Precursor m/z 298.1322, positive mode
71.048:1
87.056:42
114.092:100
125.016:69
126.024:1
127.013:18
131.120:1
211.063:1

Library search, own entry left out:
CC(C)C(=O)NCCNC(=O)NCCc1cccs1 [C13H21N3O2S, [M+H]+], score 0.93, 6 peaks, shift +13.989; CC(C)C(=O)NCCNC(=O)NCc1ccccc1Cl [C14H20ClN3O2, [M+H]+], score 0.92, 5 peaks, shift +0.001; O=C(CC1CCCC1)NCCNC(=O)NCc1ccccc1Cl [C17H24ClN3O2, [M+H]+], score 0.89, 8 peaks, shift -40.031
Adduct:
[M+H]+
Assigned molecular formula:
C14H20ClN3O2
Exercise: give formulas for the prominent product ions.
125.016 C7H6Cl+; 114.092 C6H12NO+; 87.056 C3H7N2O+
List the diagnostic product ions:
125.016 = chlorobenzyl
Please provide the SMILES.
CC(C)C(=O)NCCNC(=O)NCc1ccc(Cl)cc1
Which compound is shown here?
N-[2-({[(4-chlorophenyl)methyl]carbamoyl}amino)ethyl]-2-methylpropanamide
Which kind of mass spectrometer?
Bruker timsTOF Pro 2
CE:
40 eV
Collision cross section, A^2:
174.4
